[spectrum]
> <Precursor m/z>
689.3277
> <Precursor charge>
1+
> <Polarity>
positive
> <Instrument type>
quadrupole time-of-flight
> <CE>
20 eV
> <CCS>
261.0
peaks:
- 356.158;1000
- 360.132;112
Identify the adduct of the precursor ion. [2M+Na]+. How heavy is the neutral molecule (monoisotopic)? 333.1689. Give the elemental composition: C17H23N3O4. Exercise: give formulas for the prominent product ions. 356.158 C17H23N3NaO4+.
